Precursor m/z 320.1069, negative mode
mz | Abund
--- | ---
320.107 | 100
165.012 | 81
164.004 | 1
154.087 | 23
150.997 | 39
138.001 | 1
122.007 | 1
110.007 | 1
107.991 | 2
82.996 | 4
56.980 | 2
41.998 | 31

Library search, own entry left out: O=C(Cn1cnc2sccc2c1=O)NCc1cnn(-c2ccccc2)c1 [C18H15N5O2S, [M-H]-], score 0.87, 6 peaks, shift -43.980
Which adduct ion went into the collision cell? [M-H]-
MolecularFormula: C15H19N3O3S
Assigned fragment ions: 165.012 C7H5N2OS-; 154.087 C8H12NO2-; 150.997 C6H3N2OS-; 41.998 CNO-
Output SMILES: O=C(Cn1cnc2sccc2c1=O)NCC1(O)CCCCC1
Instrument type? Orbitrap ID-X
CE: NCE 20/30/45/60 merged
